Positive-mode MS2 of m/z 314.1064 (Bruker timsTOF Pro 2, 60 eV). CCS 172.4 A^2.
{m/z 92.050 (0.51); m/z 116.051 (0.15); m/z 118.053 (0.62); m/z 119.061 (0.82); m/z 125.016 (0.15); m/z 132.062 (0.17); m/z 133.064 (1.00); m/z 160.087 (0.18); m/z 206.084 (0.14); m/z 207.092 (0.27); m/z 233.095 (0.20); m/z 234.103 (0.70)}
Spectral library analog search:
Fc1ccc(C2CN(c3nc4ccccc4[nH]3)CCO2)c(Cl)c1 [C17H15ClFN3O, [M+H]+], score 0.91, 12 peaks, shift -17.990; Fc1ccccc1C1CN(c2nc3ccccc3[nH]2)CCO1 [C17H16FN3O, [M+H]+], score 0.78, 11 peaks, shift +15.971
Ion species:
[M+H]+
What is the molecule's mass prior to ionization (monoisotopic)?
313.0982
Formula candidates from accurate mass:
C17H16ClN3O (+3.0 ppm), C8H20N5O4PS (+5.6 ppm), C13H20N3O2PS (-7.2 ppm), C11H15N5O6 (-9.9 ppm); 44 CHNOPSFCl formulas within 10 ppm
Identify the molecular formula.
C17H16ClN3O
Diagnostic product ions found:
125.016 = chlorobenzyl
Which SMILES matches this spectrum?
Clc1ccccc1C1CN(c2nc3ccccc3[nH]2)CCO1
